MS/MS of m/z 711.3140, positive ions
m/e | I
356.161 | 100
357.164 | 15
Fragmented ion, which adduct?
[2M+H]+
What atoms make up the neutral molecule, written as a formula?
C19H21N3O4
Precursor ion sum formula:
C38H43N6O8+
Annotated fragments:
356.161 C19H22N3O4+
Which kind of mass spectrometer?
Bruker timsTOF Pro 2
CE:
20 eV
Collision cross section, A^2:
245.4
